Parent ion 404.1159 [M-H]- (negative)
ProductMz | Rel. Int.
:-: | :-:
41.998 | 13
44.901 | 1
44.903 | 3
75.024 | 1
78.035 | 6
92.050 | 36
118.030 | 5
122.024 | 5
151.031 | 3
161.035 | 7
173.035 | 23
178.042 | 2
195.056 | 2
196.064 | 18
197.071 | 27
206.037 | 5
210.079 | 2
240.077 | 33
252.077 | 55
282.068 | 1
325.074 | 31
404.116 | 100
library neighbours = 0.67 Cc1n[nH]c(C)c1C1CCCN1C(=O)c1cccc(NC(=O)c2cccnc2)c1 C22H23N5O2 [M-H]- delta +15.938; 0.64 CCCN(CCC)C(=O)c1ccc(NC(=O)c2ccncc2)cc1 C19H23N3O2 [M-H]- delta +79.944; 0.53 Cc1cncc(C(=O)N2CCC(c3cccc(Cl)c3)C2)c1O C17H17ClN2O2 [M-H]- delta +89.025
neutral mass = 405.1244
formula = C23H20ClN3O2
fragments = 325.074 C18H14ClN2O2-, 252.077 C14H10N3O2-, 240.077 C13H10N3O2-, 197.071 C12H9N2O-, 92.050 C6H6N-
diagnostic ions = 41.998 = cyanate
rdbe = 15
smiles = O=C(NCC1(c2ccc(Cl)cc2)CC1)c1ccc(NC(=O)c2ccncc2)cc1
instrument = Orbitrap ID-X, MSn scans merged into one pseudo-MS2
collision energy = NCE 20/40/45/60 merged
